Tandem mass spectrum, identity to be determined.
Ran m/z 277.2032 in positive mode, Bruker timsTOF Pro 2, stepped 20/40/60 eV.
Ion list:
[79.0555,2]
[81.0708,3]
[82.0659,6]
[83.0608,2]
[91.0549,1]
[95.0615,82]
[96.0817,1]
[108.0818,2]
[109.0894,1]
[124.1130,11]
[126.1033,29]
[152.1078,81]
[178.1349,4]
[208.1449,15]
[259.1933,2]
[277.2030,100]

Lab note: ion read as [M+H]+, so M = 277.2032 - 1.0073 = 276.1959 Da.
With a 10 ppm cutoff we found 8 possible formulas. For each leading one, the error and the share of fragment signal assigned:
C12H25FN4O2 -0.8 ppm, 60%
C13H29N2O2P -2.7 ppm, 65%
C15H24N4O +3.3 ppm, 100%
C8H21FN10 +8.9 ppm, 99%
C12H28N4OS -8.9 ppm, 23%
Both C15H24N4O and C8H21FN10 account for the product ions equally. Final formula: C15H24N4O (+3.3 ppm, RDBE 6).
Here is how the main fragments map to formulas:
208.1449 C11H18N3O+, loss of C4H7N
178.1349 C10H16N3+, loss of C5H9NO
152.1078 C9H14NO+, loss of C6H11N3
126.1033 C6H12N3+, loss of C9H13NO
124.1130 C8H14N+, loss of C7H11N3O
95.0615 C5H7N2+, loss of C10H18N2O
82.0659 C5H8N+, loss of C10H17N3O
81.0708 C6H9+, loss of C9H16N4O
Interpreted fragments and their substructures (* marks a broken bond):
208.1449 *CCCC(*)C(=O)N(C)Cc1nccn1C
152.1078 *C(=O)C1CCCNC1C1CC1
126.1033 *N(C)Cc1nccn1C
124.1130 *C1CCCNC1C1CC1
Verdict: CN(Cc1nccn1C)C(=O)C1CCCNC1C1CC1 (formula C15H24N4O).
